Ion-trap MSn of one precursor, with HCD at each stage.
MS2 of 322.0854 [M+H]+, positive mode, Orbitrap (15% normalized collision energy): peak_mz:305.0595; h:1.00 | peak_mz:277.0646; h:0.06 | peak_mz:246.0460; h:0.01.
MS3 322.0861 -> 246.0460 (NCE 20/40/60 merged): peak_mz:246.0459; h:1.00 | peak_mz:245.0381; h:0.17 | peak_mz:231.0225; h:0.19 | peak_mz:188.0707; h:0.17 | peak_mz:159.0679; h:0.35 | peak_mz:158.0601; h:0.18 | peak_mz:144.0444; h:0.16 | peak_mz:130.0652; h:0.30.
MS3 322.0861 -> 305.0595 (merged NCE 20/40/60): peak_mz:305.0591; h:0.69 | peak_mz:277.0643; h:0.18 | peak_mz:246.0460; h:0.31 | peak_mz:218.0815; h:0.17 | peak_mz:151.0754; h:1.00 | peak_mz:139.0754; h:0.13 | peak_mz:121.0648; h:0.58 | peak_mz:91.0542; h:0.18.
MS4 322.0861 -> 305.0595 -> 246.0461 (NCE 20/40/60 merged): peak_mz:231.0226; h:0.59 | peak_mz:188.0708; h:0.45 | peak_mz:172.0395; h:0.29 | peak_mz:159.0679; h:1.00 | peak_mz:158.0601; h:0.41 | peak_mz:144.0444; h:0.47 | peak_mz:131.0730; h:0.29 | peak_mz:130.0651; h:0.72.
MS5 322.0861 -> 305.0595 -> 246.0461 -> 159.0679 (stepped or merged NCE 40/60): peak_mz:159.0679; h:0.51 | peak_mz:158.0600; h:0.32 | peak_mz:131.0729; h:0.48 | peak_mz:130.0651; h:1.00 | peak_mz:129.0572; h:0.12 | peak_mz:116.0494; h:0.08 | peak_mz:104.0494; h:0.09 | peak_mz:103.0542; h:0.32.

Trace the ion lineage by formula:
C14H16N3O4S+ -(C2H6NO2)-> C12H10N2O2S+
C14H16N3O4S+ -(H3N)-> C14H13N2O4S+ -(C2H3O2)-> C12H10N2O2S+
Formula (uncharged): C14H15N3O4S. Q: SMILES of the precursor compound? COc1ccc(OC)c(-c2cc(=O)[nH]c(=S)n2CC(N)=O)c1.
